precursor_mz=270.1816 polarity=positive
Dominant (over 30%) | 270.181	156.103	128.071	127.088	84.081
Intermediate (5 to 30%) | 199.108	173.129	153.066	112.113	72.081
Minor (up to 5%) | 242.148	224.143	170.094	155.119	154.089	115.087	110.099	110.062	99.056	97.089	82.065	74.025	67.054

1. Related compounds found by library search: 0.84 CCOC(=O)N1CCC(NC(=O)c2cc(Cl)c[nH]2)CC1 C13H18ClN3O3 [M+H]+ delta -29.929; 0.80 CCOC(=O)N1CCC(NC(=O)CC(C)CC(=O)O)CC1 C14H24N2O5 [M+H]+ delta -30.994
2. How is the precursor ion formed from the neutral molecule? [M+H]+
3. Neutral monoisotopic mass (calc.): 269.1739
4. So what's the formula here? C13H23N3O3
5. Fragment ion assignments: 173.129 C8H17N2O2+; 156.103 C8H14NO2+; 128.071 C6H10NO2+; 127.088 C6H11N2O+; 84.081 C5H10N+
6. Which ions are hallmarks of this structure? 84.081 = tetrahydropyridinium (piperidine type)
7. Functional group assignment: urea, carbamate, piperidine
8. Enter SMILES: CCOC(=O)N1CCC(NC(=O)NCC2CC2)CC1
9. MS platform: Bruker timsTOF Pro 2
10. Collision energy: stepped 20/40/60 eV
11. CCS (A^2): 166.4
